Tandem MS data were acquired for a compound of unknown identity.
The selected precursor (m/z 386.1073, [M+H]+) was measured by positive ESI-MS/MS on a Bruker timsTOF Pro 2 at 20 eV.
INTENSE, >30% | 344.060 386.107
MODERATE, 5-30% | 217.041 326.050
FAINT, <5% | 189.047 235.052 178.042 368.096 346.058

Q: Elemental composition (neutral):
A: C20H17ClFN3O2
Q: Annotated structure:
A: c1cc(N(C(=O)c2nn(-c3cccc(F)c3)ccc2=O)C(C)C)ccc1Cl
